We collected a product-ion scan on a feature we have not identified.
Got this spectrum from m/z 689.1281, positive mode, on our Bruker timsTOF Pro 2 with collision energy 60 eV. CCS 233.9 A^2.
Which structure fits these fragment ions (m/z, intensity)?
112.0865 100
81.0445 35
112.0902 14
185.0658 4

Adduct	[2M+H]+
Formula	C14H15Cl2FN4O
Smiles	CC(NC(=O)N(C)Cc1cc[nH]n1)c1cc(F)c(Cl)cc1Cl
